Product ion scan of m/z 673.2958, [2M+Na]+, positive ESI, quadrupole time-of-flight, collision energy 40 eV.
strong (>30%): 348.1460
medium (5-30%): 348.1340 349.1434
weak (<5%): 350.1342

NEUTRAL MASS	325.1539
FORMULA	C17H19N5O2
